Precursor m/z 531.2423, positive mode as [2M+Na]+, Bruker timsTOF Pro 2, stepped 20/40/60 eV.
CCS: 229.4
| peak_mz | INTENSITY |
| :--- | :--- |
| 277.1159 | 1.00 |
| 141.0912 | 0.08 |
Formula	C12H18N2O4
Fragments	277.1159 C12H18N2NaO4+
Groups	amide, methoxy, pyrrolidine
Smiles	COCC1CC(OC)CN1C(=O)c1cc(C)on1
